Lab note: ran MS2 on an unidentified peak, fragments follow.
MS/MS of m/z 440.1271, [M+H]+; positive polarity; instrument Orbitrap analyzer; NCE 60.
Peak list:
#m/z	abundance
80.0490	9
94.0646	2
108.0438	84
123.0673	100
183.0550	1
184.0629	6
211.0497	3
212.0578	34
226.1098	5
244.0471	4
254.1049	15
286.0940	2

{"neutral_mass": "439.1202", "precursor_ion": "C22H22N3O5S+", "fragments": "211.0497 C12H7N2O2+, 123.0673 C7H9NO+, 108.0438 C6H6NO+, 80.0490 C5H6N+", "formula": "C22H21N3O5S", "rdbe": "14", "groups": "lactam, methoxy, aniline nitrogen, sulfonamide, benzene ring, pyridine", "smiles": "CCCN1C(=O)c2cc(S(=O)(=O)Nc3ccccc3OC)ccc2Oc2cccnc21"}
